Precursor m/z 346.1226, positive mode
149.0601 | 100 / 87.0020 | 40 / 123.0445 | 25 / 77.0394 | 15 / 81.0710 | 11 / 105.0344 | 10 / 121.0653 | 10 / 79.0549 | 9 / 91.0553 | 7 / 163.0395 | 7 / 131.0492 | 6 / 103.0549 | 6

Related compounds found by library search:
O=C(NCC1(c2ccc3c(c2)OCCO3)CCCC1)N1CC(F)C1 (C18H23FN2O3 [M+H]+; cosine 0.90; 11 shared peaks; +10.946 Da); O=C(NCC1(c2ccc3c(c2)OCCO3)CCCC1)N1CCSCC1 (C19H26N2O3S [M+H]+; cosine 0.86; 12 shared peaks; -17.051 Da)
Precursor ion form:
[M+H]+
Exact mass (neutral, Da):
345.1147
Candidate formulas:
C17H19N3O3S (+1.8 ppm), C22H16FNO2 (-3.4 ppm), C10H13F6N7 (+4.8 ppm), C22H19NOS (-9.9 ppm); 71 CHNOPSFCl formulas within 10 ppm
Best-fit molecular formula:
C17H19N3O3S
Diagnostic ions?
77.0394 = phenyl
Compound:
N-{[1-(2,3-dihydro-1,4-benzodioxin-6-yl)cyclopentyl]methyl}-1,2,3-thiadiazole-5-carboxamide
Identify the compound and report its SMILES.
O=C(NCC1(c2ccc3c(c2)OCCO3)CCCC1)c1cnns1
Instrument:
Bruker timsTOF Pro 2
CE:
60 eV
Collision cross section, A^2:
180.1
